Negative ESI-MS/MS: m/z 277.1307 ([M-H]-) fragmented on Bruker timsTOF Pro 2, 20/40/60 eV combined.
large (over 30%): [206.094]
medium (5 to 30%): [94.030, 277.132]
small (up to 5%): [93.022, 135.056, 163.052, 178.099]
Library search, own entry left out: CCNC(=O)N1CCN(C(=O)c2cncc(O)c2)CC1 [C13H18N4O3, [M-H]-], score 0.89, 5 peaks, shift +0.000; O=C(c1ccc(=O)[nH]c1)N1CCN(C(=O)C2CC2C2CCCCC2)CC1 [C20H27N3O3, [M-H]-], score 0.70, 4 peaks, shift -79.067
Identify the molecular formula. C13H18N4O3
Unsaturation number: 7
Can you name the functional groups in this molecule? amide; urea; pyridine; piperazine
In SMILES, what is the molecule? CCNC(=O)N1CCN(C(=O)c2cc[nH]c(=O)c2)CC1
